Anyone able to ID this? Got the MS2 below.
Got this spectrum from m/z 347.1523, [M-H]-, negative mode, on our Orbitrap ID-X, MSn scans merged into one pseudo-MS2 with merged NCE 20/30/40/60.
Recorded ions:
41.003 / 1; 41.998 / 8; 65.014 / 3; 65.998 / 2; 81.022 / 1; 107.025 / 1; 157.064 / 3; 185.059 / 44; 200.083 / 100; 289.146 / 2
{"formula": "C20H20N4O2", "smiles": "C(=O)(Cn1c(-c2ccncc2)nc(CC)cc1=O)Nc1ccccc1C"}
